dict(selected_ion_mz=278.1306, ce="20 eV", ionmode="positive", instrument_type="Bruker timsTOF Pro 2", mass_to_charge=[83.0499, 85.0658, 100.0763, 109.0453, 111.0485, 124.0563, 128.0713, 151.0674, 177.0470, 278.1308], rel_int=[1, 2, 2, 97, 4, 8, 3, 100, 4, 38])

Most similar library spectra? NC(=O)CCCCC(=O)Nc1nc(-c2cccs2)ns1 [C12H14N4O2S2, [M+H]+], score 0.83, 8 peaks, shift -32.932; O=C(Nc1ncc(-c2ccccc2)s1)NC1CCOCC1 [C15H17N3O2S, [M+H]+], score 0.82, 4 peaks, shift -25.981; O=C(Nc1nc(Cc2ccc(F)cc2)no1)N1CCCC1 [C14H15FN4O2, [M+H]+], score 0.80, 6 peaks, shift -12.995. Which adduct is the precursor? [M+H]+. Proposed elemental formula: C14H16FN3O2. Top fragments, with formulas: 177.0470 C9H6FN2O+; 151.0674 C8H8FN2+; 109.0453 C7H6F+. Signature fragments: 109.0453 = fluorobenzyl. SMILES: Fc1ccc(Cc2noc(NCC3CCCO3)n2)cc1. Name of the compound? 3-[(4-fluorophenyl)methyl]-N-[(oxolan-2-yl)methyl]-1,2,4-oxadiazol-5-amine.
